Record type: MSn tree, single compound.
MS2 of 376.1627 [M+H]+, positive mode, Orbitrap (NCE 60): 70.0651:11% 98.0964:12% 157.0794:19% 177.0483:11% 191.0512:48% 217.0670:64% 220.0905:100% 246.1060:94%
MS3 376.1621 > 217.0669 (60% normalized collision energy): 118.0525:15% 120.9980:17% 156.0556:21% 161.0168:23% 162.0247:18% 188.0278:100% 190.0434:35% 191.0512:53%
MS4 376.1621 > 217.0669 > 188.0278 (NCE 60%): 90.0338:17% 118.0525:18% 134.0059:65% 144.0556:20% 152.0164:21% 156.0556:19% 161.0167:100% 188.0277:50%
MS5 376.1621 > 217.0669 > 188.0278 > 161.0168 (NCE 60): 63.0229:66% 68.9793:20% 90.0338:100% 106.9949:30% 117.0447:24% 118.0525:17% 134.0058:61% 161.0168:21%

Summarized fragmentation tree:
C18H26N5S2+ -(C7H15N2S)-> C11H11N3S+ -(C2H5)-> C9H6N3S+ -(CHN)-> C8H5N2S+
{"formula": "C18H25N5S2", "class": "Piperazines", "smiles": "CCCc1cc2c(N3CCN(C4=NCC(C)(C)S4)CC3)ncnc2s1", "name": "MI 2"}
